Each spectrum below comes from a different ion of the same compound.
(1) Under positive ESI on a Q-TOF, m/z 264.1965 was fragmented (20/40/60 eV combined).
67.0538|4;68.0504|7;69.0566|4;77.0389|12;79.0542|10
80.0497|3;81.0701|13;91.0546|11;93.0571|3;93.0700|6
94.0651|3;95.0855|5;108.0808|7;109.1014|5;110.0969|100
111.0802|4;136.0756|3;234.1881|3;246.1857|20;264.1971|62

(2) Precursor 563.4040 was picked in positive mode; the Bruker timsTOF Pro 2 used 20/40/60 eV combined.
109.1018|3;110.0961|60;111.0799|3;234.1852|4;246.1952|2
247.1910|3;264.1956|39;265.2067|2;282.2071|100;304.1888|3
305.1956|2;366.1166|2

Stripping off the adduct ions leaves 281.1998 from 264.1965 as [M+H-H2O]+, 281.1984 from 563.4040 as [2M+H]+.
FORMULA: C16H27NO3
FRAGMENTS: from the [M+H-H2O]+ precursor, 246.1857 C16H24NO+, 110.0969 C7H12N+, 91.0546 C7H7+, 81.0701 C6H9+, 77.0389 C6H5+
SMILES: O=C(CCCC1CCOCC1)N1CCC(O)(C2CC2)C1
NAME: 1-(3-cyclopropyl-3-hydroxypyrrolidin-1-yl)-4-(oxan-4-yl)butan-1-one
